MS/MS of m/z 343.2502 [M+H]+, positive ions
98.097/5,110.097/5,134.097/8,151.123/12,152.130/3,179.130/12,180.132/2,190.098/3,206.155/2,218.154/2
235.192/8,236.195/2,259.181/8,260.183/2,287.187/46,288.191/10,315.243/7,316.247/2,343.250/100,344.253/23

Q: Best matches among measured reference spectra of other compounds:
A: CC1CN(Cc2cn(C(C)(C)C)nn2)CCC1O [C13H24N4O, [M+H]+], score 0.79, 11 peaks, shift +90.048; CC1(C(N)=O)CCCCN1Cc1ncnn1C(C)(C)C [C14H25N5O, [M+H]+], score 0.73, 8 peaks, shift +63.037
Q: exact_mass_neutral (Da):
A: 342.2420
Q: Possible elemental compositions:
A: C12H32ClFN8 (+2.0 ppm), C20H30N4O (+2.8 ppm), C15H30F4N4 (+6.6 ppm), C17H34N4OS (-7.0 ppm); 13 CHNOPSFCl formulas within 10 ppm
Q: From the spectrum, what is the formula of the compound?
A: C20H30N4O
Q: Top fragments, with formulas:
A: 287.187 C16H23N4O+; 179.130 C9H15N4+; 134.097 C9H12N+
Q: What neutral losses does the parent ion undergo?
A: C4H8 (butene) to 287.187
Q: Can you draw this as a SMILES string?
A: Cc1cccc(OC2CCCCC2NCc2cn(C(C)(C)C)nn2)c1
Q: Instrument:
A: Bruker timsTOF Pro 2
Q: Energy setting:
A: 20 eV
Q: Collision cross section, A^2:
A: 195.8
